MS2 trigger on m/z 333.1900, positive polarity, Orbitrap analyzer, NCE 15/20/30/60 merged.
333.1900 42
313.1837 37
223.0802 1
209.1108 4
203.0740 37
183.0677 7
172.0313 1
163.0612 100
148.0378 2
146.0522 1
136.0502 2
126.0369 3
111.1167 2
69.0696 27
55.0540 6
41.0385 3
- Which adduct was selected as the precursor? [M+H]+
- Formula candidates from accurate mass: C15H23F3N4O (+1.0 ppm), C9H25FN6O6 (+2.3 ppm), C13H28F3N2O2P (-4.0 ppm); 15 CHNOPSFCl formulas within 5 ppm
- Formula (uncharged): C15H23F3N4O
- Which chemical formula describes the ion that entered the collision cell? C15H24F3N4O+
- Can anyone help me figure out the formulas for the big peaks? 313.1837 C15H23F2N4O+, 203.0740 C7H9F2N4O+, 183.0677 C7H8FN4O+, 69.0696 C5H9+, 55.0540 C4H7+, 41.0385 C3H5+
- Assigned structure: C1(C(C)N(C)C(=O)Nc2cn(C)nc2C(F)(F)F)CCCCC1
